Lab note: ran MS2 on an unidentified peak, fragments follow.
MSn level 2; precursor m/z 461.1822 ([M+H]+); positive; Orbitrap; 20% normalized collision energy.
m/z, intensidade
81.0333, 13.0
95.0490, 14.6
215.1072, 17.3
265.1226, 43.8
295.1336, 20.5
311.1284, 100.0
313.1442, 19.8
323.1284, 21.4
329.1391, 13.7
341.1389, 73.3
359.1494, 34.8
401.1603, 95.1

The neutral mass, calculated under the [M+H]+ assumption, is 461.1822 - 1.0073 = 460.1749 Da.
At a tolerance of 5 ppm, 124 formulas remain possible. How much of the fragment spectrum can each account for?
C25H24N4O5 +0.6 ppm, 93%
C14H28F3N8O2PS +0.8 ppm, 97%
C24H28O9 +3.5 ppm, 100%
Chosen: C24H28O9. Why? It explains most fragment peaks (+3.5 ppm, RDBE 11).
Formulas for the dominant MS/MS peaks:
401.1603 C22H25O7+, loss of acetic acid (C2H4O2)
359.1494 C20H23O6+, loss of C4H6O3
341.1389 C20H21O5+, loss of C4H8O4
323.1284 C20H19O4+, loss of C4H10O5
313.1442 C19H21O4+, loss of C5H8O5
311.1284 C19H19O4+, loss of C5H10O5
295.1336 C19H19O3+, loss of C5H10O6
215.1072 C14H15O2+, loss of C10H14O7
95.0490 C6H7O+, loss of C18H22O8
Rough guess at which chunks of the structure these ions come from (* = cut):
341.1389 *CC12C(=O)CC(C)C3(CC(c4ccoc4)OC3=O)C1CCC(*)C21CO1
95.0490 *CC(*)c1ccoc1
Predicted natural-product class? Terpenoids > Diterpenoids > Colensane and Clerodane diterpenoids
What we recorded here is Teucryeminone, with formula C24H28O9 and SMILES CC(=O)OCC12C(=O)CC(C)C3(CC(c4ccoc4)OC3=O)C1CCC(OC(C)=O)C21CO1.
Stereo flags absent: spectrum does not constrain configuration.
